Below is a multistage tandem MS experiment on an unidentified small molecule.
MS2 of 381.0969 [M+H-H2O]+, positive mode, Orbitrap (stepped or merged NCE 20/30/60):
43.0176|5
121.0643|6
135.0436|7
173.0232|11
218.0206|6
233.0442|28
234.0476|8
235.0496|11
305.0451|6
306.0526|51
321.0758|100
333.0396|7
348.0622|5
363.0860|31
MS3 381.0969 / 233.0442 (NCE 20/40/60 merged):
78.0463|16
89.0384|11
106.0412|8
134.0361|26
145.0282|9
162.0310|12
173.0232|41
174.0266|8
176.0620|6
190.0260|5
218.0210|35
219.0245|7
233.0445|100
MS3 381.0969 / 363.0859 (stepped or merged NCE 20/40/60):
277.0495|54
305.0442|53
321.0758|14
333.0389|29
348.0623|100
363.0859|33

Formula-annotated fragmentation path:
C21H17O7+, minus C9H8O2 gives C12H9O5+
C21H17O7+, minus H2O gives C21H15O6+
1. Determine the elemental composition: C21H18O8
2. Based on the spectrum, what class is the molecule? Benzenoids > Naphthacenes
3. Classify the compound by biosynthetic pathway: Polyketides > Polycyclic aromatic polyketides
4. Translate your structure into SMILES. C1(O)CC(O)(C(C)=O)Cc2c(O)c3c(c(O)c21)C(=O)c1c(OC)cccc1C3=O
5. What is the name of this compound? Daunomycinone
6. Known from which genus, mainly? Streptomyces
